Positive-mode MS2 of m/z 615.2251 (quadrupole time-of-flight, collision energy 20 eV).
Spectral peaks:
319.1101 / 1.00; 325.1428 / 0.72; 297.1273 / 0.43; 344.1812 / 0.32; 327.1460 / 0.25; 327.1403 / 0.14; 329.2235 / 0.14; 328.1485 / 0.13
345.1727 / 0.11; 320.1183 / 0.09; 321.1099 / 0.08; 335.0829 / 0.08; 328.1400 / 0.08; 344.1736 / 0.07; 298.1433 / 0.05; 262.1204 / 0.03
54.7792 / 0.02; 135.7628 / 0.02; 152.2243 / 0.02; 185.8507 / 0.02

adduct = [2M+Na]+
formula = C14H20N2O3S
